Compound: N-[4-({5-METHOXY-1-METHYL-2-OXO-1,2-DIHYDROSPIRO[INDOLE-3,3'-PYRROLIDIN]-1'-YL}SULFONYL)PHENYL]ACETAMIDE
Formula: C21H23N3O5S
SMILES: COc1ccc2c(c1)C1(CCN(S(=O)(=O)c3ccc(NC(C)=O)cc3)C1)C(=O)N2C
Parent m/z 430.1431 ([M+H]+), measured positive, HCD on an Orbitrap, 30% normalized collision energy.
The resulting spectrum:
strong (>30%): 189.0782 [C11H11NO2+] 232.1205 [C13H16N2O2+] 204.1017 [C12H14NO2+] 198.0216 [C8H8NO3S+] 231.1127 [C13H15N2O2+]
medium (5-30%): 233.1284 [C13H17N2O2+] 216.1018 [C13H14NO2+] 295.0747 [C13H15N2O4S+]
